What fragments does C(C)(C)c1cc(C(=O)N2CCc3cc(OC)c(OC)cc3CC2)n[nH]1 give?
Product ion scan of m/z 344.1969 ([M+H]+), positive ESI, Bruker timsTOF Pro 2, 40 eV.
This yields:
strong (>30%): 137.0716
medium (5-30%): 179.1072 208.1340
weak (<5%): 122.0480
Ion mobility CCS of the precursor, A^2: 185.0
